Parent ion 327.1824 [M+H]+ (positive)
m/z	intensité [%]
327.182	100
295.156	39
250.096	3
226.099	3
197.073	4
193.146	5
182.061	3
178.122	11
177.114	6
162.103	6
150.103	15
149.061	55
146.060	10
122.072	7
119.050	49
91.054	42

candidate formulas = C10H24ClFN8O (+1.7 ppm), C18H22N4O2 (+2.6 ppm), C17H26O6 (+6.7 ppm), C11H19FN10O (+7.3 ppm); 33 CHNOPSFCl formulas within 10 ppm
formula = C18H22N4O2
fragments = 295.156 C17H19N4O+; 150.103 C8H12N3+; 149.061 C9H9O2+; 119.050 C8H7O+; 91.054 C7H7+
diagnostic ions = 91.054 = benzyl/tropylium
rdbe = 10
groups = amide, methoxy, benzene ring
smiles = CCNc1cc2c(nn1)CCN(C(=O)c1ccccc1COC)C2
name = N-ethyl-6-[2-(methoxymethyl)benzoyl]-5H,6H,7H,8H-pyrido[4,3-c]pyridazin-3-amine
instrument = Bruker timsTOF Pro 2
collision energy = stepped 20/40/60 eV
ccs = 176.3
